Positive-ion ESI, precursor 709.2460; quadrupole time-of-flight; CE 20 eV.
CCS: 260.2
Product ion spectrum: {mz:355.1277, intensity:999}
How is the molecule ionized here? [2M+H]+
Predicted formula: C17H17F3N2O3
